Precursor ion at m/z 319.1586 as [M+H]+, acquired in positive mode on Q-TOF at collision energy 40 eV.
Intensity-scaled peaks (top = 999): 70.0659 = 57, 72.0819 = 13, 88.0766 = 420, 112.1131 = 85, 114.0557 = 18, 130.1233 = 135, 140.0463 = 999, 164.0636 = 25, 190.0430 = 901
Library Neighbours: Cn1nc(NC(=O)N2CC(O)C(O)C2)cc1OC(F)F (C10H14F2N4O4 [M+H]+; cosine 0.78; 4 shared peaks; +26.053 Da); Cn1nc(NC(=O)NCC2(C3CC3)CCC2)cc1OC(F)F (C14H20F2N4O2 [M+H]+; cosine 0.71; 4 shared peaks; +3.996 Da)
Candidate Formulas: C13H20F2N4O3 (+3.1 ppm), C11H22F4N4S (+3.7 ppm), C8H18F4N8O (-8.3 ppm); 33 CHNOPSFCl formulas within 10 ppm
Formula: C13H20F2N4O3
Fragments: 190.0430 C6H6F2N3O2+, 130.1233 C7H16NO+, 112.1131 C7H14N+, 88.0766 C4H10NO+, 70.0659 C4H8N+
Smiles: CC1CCN(C(=O)Nc2cc(OC(F)F)n(C)n2)CC(C)O1
Name: rac-(2R,7S)-N-[5-(difluoromethoxy)-1-methyl-1H-pyrazol-3-yl]-2,7-dimethyl-1,4-oxazepane-4-carboxamide
